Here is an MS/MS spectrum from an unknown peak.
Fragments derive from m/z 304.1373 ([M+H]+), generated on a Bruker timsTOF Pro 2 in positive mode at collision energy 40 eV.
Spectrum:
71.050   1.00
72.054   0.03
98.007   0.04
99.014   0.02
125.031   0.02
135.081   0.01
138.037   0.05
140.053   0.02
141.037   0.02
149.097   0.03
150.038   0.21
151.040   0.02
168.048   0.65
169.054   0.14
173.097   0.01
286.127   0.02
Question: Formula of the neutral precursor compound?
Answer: C17H21NO2S
Question: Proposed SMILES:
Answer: Cc1cc(C)c(C)c(OCc2csc(C3CCCO3)n2)c1
Question: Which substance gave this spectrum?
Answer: 2-(oxolan-2-yl)-4-[(2,3,5-trimethylphenoxy)methyl]-1,3-thiazole
